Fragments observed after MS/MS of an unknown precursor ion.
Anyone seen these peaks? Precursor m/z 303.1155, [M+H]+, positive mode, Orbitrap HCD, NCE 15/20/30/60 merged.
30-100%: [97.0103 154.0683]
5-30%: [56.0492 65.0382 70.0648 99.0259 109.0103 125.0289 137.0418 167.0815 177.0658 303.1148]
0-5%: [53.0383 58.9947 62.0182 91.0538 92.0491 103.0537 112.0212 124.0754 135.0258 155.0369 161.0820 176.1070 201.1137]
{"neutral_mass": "302.1089", "precursor_ion": "C16H19N2O2S+", "formula": "C16H18N2O2S", "smiles": "COc1cccc(NC(=O)NCC2(c3cccs3)CC2)c1"}
